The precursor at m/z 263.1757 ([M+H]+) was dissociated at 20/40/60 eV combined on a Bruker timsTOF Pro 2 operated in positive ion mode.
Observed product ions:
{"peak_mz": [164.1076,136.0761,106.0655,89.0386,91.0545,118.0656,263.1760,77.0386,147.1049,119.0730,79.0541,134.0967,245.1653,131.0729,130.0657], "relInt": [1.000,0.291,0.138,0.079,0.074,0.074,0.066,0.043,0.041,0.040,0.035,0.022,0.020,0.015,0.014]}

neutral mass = 262.1681
fragments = 164.1076 C10H14NO+; 147.1049 C10H13N+; 136.0761 C8H10NO+; 118.0656 C8H8N+; 106.0655 C7H8N+; 91.0545 C7H7+; 89.0386 C7H5+; 77.0386 C6H5+
formula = C15H22N2O2
rdbe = 6
groups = amide; alcohol; aniline nitrogen; benzene ring
name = N-cyclopropyl-2-{ethyl[3-(hydroxymethyl)phenyl]amino}-N-methylacetamide
smiles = c1c(CO)cccc1N(CC)CC(=O)N(C)C1CC1
